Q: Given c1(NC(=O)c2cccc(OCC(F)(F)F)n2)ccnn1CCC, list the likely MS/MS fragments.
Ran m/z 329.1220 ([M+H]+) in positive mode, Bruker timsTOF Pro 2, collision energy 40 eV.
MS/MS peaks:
m/z (Th),norm. int.,Ion
93.0214,11,
110.0352,4,C4H4N3O+
152.0824,3,C7H10N3O+
176.0326,100,C7H5F3NO+
178.0462,2,
194.0427,2,
204.0273,8,C8H5F3NO2+
269.0652,26,C11H8F3N4O+
